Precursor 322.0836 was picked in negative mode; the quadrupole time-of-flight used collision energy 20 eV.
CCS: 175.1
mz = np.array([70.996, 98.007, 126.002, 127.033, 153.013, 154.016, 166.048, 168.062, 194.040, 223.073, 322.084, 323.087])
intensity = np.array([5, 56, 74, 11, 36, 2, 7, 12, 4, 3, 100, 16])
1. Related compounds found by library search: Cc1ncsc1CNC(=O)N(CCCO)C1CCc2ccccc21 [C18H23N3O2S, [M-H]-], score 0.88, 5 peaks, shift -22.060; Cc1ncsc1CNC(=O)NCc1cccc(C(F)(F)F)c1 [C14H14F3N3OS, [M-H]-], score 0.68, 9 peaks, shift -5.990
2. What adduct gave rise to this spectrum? [M-H]-
3. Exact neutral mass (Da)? 323.0904
4. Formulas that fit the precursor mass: C15H15F2N3OS (+1.5 ppm), C8H12F3N9S (+6.3 ppm), C11H18ClN3O6 (+7.6 ppm), C8H20F2N3O4PS (+8.8 ppm); 65 CHNOPSFCl formulas within 10 ppm
5. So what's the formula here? C15H15F2N3OS
6. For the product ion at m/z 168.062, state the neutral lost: C6H6N2OS
7. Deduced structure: c1c(F)cc2c(c1F)CCN(C(=O)NCc1scnc1C)C2
